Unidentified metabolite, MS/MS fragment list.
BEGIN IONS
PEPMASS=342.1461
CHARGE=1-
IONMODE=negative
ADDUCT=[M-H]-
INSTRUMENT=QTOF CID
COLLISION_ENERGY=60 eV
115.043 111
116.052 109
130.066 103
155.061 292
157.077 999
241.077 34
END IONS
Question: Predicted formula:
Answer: C18H21N3O4
Question: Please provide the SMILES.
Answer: Cc1cc(C(=O)NC2(CC(=O)O)CCCOC2)ccc1-n1cccn1
